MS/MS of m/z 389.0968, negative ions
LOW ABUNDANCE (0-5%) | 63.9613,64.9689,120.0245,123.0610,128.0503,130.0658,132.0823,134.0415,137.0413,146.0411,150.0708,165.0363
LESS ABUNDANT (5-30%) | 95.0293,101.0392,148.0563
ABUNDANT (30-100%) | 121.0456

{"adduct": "[M-H]-", "formula": "C19H19FN2O4S", "fragments": "148.0563 C9H7FN-, 130.0658 C9H8N-, 121.0456 C8H6F-, 101.0392 C8H5-, 95.0293 CH7N2OS-, 63.9613 O2S-", "smiles": "O=C(O)c1cc(F)cc2c1CN(S(=O)(=O)N1CCc3ccccc3C1)CC2", "instrument": "Bruker timsTOF Pro 2", "collision_energy": "60 eV", "ccs": "197.6"}
